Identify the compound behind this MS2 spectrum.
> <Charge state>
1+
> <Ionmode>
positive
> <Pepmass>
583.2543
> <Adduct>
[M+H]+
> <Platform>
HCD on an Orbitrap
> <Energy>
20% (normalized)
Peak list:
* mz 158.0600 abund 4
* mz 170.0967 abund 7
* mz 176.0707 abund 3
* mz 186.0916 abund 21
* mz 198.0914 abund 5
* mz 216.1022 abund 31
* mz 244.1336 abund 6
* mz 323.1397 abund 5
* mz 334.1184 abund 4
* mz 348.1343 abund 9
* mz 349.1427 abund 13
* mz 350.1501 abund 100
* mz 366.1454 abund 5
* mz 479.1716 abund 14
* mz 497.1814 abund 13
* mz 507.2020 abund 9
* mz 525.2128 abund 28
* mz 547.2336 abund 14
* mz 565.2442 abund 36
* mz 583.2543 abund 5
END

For [M+H]+ the neutral molecule weighs 583.2543 - 1.0073 = 582.2470.
The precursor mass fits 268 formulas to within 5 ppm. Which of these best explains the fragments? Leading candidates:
C29H38F3N2O5P 0.0 ppm, 94%
C27H35N8O5P +0.4 ppm, 99%
C16H40FN10O8PS -0.5 ppm, 93%
C33H34N4O6 -1.4 ppm, 96%
Candidate C33H34N4O6 preferred (-1.4 ppm, RDBE 19); candidates such as C27H35N8O5P achieve the same coverage only with more heteroatom kinds.
Working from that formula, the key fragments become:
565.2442 C33H33N4O5+, loss of water (H2O)
547.2336 C33H31N4O4+, loss of two waters (H4O2)
525.2128 C30H29N4O5+, loss of C3H6O
507.2020 C30H27N4O4+, loss of C3H8O2
497.1814 C28H25N4O5+, loss of C5H10O
479.1716 C28H23N4O4+, loss of C5H12O2
350.1501 C20H20N3O3+, loss of C13H15NO3
216.1022 C13H14NO2+, loss of C20H21N3O4
186.0916 C12H12NO+, loss of C21H23N3O5
Fragment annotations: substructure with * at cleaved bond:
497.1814 *N1c2ccccc2C2(O)C(OC)C3(O)C(=O)N4C=CC(C)(C)c5[nH]c6ccccc6c5C=C4C(=O)N3C12*
216.1022 *C1(O)c2ccccc2N2C(C)(C)C(CO)C21*
Hit: Okaramine D, C33H34N4O6, COC1C2(O)C(=O)N3C=CC(C)(C)c4[nH]c5ccccc5c4C=C3C(=O)N2C23C(CO)C(C)(C)N2c2ccccc2C13O
Assign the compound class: Organoheterocyclic compounds > Indoles and derivatives > Pyrroloindoles
Where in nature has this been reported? Penicillium simplicissimum
